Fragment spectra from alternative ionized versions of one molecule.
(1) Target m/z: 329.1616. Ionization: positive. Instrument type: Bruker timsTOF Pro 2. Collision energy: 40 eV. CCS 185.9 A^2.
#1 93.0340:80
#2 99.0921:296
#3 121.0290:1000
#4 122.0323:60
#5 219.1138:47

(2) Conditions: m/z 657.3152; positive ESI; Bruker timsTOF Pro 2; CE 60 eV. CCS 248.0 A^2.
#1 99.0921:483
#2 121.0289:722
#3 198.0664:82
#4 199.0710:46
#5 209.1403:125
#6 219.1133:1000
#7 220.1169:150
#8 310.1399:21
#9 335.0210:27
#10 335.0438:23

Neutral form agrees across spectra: 328.1543 from 329.1616 as [M+H]+; 328.1540 from 657.3152 as [2M+H]+.
Question: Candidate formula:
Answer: C17H20N4O3
Question: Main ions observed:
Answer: from the [2M+H]+ precursor, 219.1133 C12H15N2O2+; 209.1403 C10H17N4O+; 121.0289 C7H5O2+; 99.0921 C5H11N2+
Question: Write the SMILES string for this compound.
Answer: O=C(c1ccc(O)cc1)N1CCN(Cc2nc(C3CC3)no2)CC1
